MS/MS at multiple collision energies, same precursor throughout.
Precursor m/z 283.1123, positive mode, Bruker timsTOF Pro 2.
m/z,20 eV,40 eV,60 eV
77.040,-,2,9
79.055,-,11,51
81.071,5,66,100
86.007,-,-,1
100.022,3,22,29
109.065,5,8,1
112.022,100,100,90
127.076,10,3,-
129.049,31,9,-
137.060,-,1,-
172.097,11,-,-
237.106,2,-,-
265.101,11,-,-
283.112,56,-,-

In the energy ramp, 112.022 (C5H6NS+) starts as the base peak and 81.071 (C6H9+) ends as it.
{"adduct": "[M+H]+", "formula": "C13H18N2O3S", "smiles": "O=C(O)C1CCC(C(=O)NCCc2nccs2)CC1"}
